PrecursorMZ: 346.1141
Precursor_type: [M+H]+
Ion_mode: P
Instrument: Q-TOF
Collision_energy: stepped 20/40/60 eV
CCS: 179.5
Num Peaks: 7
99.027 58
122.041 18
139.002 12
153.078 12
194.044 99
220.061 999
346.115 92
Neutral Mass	345.1060
Formula	C16H16FN5OS
Rdbe	11
Groups	amide; benzene ring; thiazole; aryl fluoride
Smiles	Cc1nc(-c2ccccc2F)sc1C(C)NC(=O)Cn1cncn1
